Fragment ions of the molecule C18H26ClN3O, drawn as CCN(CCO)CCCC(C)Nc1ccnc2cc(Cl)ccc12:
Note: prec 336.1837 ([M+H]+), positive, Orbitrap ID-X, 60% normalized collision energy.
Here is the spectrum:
41.039 (int. 4)
44.050 (int. 5)
45.034 (int. 5)
58.065 (int. 13)
69.070 (int. 38)
72.081 (int. 13)
90.091 (int. 9)
98.096 (int. 4)
102.091 (int. 73)
156.068 (int. 11)
158.154 (int. 21)
164.026 (int. 8)
179.037 (int. 100)
191.037 (int. 63)
205.053 (int. 19)
247.100 (int. 51)
